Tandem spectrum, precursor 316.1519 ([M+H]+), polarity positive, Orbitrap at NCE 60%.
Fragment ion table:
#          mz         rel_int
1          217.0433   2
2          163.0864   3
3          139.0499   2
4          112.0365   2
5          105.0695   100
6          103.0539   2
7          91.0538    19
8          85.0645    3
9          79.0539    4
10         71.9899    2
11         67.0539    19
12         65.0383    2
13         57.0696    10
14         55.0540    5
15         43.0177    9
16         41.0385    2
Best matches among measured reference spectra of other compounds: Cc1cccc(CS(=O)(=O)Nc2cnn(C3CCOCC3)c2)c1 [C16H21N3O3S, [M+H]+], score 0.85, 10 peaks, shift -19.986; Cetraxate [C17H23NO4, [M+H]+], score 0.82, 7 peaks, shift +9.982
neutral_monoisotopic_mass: 315.1446
Possible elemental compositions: C16H20F3NO2 (0.0 ppm), C14H17N7O2 (+0.8 ppm), C12H22N5O3P (-4.5 ppm); 18 CHNOPSFCl formulas within 5 ppm
Neutral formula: C16H20F3NO2
What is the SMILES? O=C(CCc1ccccc1)N(CC(F)(F)F)C1CCOCC1
